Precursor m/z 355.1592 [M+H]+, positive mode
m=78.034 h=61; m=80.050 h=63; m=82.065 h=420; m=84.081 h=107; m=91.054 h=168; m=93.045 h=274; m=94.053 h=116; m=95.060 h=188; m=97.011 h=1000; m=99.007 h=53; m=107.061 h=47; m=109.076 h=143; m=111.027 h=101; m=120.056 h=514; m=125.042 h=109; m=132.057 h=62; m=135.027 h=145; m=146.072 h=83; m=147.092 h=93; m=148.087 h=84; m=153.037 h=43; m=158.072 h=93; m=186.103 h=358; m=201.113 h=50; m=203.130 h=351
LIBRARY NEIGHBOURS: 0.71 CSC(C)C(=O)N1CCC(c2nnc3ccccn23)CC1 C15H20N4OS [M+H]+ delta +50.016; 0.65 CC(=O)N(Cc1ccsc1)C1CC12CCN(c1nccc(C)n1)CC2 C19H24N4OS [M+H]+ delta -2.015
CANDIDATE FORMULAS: C19H22N4OS (+1.4 ppm), C16H28F2O2S2 (+5.8 ppm), C12H24F5N2O2P (+6.7 ppm), C15H28ClFN2O2S (-7.0 ppm); 65 CHNOPSFCl formulas within 10 ppm
FORMULA: C19H22N4OS
FRAGMENTS: 203.130 C11H15N4+; 186.103 C11H12N3+; 135.027 C8H7S+; 125.042 C7H9S+; 120.056 C6H6N3+; 97.011 C5H5S+; 84.081 C5H10N+; 82.065 C5H8N+
SMILES: O=C(CCCc1cccs1)N1CCC(c2nnc3ccccn23)CC1
INSTRUMENT: Bruker timsTOF Pro 2
COLLISION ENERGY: 60 eV
CCS: 176.1
